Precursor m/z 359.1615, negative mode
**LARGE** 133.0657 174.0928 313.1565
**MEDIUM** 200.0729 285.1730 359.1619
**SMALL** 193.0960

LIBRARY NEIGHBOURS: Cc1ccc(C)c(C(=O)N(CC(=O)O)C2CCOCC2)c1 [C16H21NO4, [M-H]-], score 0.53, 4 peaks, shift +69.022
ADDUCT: [M+HCOO]-
FORMULA: C18H22N2O3
GROUPS: alcohol, urea, benzene ring, furan
SMILES: Cc1c(C(C)NC(=O)NC2C=CC(CO)C2)oc2ccccc12
INSTRUMENT: Bruker timsTOF Pro 2
COLLISION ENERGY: stepped 20/40/60 eV
CCS: 190.8
